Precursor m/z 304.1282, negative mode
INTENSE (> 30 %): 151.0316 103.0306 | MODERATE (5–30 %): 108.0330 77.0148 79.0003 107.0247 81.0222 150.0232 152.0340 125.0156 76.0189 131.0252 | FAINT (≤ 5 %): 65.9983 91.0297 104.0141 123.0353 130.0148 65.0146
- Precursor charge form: [M-H]-
- What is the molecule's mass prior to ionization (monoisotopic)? 305.1351
- Candidate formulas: C13H18F3N3O2 (+1.2 ppm), C12H23ClF3NO2 (-4.8 ppm), C16H17F2N3O (+4.9 ppm); 26 CHNOPSFCl formulas within 10 ppm
- Identify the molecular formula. C13H18F3N3O2
- Annotate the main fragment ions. 151.0316 C7H4FN2O-; 150.0232 C7H3FN2O-; 108.0330 C5H4N2O-; 107.0247 C5H3N2O-; 103.0306 C6H3N2-; 81.0222 C4H3NO-; 79.0003 C2HF2O-; 77.0148 C4HN2-
- Groups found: urea, pyridine, trifluoromethyl
- What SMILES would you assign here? CCC(CC)NC(=O)Nc1ccnc(OCC(F)(F)F)c1
- Instrument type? Bruker timsTOF Pro 2
- Energy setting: 60 eV
- CCS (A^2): 173.9
